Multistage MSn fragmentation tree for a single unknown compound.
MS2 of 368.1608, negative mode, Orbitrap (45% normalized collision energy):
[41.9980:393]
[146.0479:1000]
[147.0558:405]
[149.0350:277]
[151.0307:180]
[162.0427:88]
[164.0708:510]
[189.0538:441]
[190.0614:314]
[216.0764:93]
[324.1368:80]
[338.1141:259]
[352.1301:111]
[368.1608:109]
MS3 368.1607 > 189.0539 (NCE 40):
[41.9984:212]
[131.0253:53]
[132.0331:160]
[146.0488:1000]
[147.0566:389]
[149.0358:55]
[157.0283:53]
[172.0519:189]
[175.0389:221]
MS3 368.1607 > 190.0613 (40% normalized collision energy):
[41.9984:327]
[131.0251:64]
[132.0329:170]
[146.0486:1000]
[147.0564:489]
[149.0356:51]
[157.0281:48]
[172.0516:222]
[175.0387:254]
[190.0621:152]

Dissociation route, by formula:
C20H22N3O4- -(C11H15O2)-> C9H7N3O2-
C20H22N3O4- -(C11H14O2)-> C9H8N3O2-
ADDUCT	[M-H]-
FORMULA	C20H23N3O4
SMILES	c1(OC)cc(C)c(C(C)NC(=O)c2ccc3[nH]c(=O)n(C)c3c2)cc1OC
NAME	N-[1-(4,5-dimethoxy-2-methylphenyl)ethyl]-3-methyl-2-oxo-2,3-dihydro-1H-1,3-benzodiazole-5-carboxamide
